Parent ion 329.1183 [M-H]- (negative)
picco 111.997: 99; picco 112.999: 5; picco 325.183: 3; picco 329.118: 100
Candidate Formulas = C17H19ClN4O (+2.5 ppm), C19H19FO4 (-3.5 ppm), C12H24FO7P (+3.7 ppm); 63 CHNOPSFCl formulas within 10 ppm
Formula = C17H19ClN4O
Smiles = CN1CCC(CNC(=O)c2ccncc2Cl)C1c1cccnc1
Name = 3-chloro-N-{[(2R,3S)-1-methyl-2-(pyridin-3-yl)pyrrolidin-3-yl]methyl}pyridine-4-carboxamide
Instrument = Bruker timsTOF Pro 2
Collision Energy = stepped 20/40/60 eV
Ccs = 177.5
